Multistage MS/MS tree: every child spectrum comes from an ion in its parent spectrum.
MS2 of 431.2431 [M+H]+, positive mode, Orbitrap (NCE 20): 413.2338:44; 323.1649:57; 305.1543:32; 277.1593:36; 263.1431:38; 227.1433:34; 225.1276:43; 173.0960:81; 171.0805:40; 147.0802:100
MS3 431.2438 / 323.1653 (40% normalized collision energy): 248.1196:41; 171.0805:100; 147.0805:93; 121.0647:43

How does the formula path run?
C25H35O6+, minus C4H12O3 gives C21H23O3+
formula	C25H34O6
smiles	CCCC1OC2CC3C4CCC5=CC(=O)C=CC5(C)C4C(O)CC3(C)C2(C(=O)CO)O1
name	budesonide
